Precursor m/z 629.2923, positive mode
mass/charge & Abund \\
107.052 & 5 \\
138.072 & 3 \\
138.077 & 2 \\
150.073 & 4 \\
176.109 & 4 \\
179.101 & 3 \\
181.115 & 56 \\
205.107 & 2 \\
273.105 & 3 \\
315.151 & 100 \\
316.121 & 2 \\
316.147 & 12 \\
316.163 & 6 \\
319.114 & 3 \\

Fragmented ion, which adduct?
[2M+H]+
What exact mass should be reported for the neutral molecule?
314.1431
Which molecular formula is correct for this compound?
C18H19FN2O2
How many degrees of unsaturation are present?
10
SMILES:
c1cc(CC(=O)N2CCN(c3ccccc3F)CC2)ccc1O
Instrument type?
Bruker timsTOF Pro 2
Energy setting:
stepped 20/40/60 eV
